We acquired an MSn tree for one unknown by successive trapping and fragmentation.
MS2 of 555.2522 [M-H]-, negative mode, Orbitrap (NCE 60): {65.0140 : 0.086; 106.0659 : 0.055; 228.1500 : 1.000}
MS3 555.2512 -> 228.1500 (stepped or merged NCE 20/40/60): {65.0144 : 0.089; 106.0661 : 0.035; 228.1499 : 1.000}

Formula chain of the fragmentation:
C31H32FN6O3- -(C17H14FN3O3)-> C14H18N3-
1. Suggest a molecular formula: C31H33FN6O3
2. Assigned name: Pexmetinib
3. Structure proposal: Cc1ccc(-n2nc(C(C)(C)C)cc2NC(=O)NCc2cc(F)ccc2Oc2ccc3c(cnn3CCO)c2)cc1
